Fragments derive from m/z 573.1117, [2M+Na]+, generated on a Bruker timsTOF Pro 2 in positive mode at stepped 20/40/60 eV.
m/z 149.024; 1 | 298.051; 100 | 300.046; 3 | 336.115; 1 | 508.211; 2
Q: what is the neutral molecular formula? C14H13NO3S. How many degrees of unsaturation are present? 9. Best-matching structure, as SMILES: O=C(O)c1cccc(C(=O)NCCc2ccsc2)c1.
